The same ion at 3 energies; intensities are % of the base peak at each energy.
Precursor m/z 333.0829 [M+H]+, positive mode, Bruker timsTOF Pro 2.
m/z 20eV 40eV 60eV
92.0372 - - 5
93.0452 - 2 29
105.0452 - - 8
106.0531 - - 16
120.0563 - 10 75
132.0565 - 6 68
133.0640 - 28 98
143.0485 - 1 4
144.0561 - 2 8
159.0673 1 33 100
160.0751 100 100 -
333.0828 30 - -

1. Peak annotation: 93.0452 C5H5N2+
2. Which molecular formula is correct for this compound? C15H13FN4O2S
3. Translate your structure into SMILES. Cc1ccc(F)c(S(=O)(=O)Nc2cccnc2-n2cccn2)c1
